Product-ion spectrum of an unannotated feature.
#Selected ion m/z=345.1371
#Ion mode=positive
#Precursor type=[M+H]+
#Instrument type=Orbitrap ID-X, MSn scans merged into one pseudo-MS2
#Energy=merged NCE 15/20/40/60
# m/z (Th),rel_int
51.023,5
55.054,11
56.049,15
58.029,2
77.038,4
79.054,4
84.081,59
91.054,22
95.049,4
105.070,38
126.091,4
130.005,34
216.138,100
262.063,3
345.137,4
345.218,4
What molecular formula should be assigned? C19H21ClN2O2
Canonical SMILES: O=C(CCc1ccccc1)N1CCC(Oc2ccncc2Cl)CC1
